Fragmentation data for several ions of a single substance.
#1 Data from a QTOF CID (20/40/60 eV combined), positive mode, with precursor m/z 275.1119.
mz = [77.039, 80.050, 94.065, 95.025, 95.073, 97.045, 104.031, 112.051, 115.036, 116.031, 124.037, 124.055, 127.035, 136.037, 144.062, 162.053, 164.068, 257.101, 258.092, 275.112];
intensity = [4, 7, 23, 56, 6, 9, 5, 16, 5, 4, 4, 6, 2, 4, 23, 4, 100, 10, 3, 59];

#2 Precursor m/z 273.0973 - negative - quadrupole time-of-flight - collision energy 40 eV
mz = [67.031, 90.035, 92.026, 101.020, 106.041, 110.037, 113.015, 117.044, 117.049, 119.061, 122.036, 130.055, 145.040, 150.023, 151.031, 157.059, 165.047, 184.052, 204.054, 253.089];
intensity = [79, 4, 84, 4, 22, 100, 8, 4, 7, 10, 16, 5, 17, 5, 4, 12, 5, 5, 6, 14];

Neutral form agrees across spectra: 274.1046 from 275.1119 as [M+H]+; 274.1046 from 273.0973 as [M-H]-.
Q: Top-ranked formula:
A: C11H13F3N4O
Q: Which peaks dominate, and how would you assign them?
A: from the [M-H]- precursor, 253.089 C11H11F2N4O-, 145.040 C8H5N2O-, 122.036 C5H4N3O-, 110.037 C4H4N3O-, 106.041 C5H4N3-
Q: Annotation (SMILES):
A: O=C(NCC12CNCC1(C(F)(F)F)C2)c1ccn[nH]1
Q: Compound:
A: rac-N-{[(1R,5S)-5-(trifluoromethyl)-3-azabicyclo[3.1.0]hexan-1-yl]methyl}-1H-pyrazole-5-carboxamide
